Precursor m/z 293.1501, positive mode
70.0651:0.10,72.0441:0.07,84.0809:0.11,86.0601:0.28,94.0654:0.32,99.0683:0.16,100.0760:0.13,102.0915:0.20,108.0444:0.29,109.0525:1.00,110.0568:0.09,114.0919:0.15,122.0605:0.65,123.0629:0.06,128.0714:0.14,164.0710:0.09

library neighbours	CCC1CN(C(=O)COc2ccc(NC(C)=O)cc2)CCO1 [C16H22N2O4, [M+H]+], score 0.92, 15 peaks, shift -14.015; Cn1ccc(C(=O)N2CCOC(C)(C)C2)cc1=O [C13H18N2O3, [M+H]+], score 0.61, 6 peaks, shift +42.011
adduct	[M+H]+
formula	C15H20N2O4
name	N-{4-[2-(2-methylmorpholin-4-yl)-2-oxoethoxy]phenyl}acetamide
smiles	CC(=O)Nc1ccc(OCC(=O)N2CCOC(C)C2)cc1
instrument	Bruker timsTOF Pro 2
collision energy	40 eV
ccs	176.1
